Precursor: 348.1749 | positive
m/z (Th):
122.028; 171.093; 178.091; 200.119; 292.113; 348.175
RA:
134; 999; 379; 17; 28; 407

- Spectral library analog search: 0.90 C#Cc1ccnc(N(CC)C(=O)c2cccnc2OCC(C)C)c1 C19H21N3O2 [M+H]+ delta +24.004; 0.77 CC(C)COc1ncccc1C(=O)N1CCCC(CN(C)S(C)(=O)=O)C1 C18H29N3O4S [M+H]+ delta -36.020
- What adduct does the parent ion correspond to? [M+H]+
- Formula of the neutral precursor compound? C18H25N3O2S
- Determine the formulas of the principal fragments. 178.091 C7H16NO2S+, 171.093 C11H11N2+, 122.028 C3H8NO2S+
- Calculate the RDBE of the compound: 8
- What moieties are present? sulfone; tertiary amine; pyridine
- Can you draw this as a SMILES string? CC(C)(C)S(=O)(=O)CCN1CC=C(c2c[nH]c3ncccc23)CC1
- Which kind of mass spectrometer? Bruker timsTOF Pro 2
- Collision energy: 20 eV
- CCS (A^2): 188.5
